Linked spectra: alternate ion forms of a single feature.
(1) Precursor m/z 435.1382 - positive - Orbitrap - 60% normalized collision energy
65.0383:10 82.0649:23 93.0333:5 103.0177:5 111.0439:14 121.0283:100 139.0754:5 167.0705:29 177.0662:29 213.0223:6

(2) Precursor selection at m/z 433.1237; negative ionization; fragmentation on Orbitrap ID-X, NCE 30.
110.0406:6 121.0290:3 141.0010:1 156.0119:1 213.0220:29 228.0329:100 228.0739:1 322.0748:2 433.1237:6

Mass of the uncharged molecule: 434.1309 from 435.1382 as [M+H]+; 434.1310 from 433.1237 as [M-H]-.
FORMULA: C21H23FN2O5S
FRAGMENTS: from the [M-H]- precursor, 228.0329 C9H10NO4S-, 213.0220 C9H9O4S-, 110.0406 C6H5FN-
SMILES: CCOC(=O)c1cccc(S(=O)(=O)N2CCC(C(=O)Nc3ccc(F)cc3)CC2)c1
